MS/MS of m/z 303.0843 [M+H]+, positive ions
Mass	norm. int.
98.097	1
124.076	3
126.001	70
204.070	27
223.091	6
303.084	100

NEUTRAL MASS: 302.0759
FORMULA: C12H18N2O3S2
FRAGMENTS: 223.091 C11H15N2OS+, 204.070 C8H14NO3S+, 126.001 C5H4NOS+
SMILES: C1CCC(S(C)(=O)=O)CN(C(=O)c2scnc2C)C1
INSTRUMENT: Bruker timsTOF Pro 2
COLLISION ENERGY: 20 eV
CCS: 161.1
